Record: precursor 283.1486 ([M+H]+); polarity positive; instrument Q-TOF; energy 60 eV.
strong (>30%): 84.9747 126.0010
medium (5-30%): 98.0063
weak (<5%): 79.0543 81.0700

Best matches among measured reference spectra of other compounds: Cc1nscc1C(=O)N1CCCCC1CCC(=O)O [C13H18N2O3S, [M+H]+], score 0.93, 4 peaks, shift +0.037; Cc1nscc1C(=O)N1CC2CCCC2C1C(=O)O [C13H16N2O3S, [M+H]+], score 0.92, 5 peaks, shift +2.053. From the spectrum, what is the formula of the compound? C14H22N2O2S. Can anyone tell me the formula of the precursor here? C14H23N2O2S+. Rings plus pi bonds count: 5. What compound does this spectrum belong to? N-{[(2S,3R)-2-tert-butyloxolan-3-yl]methyl}-3-methyl-1,2-thiazole-4-carboxamide. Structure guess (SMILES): Cc1nscc1C(=O)NCC1CCOC1C(C)(C)C.
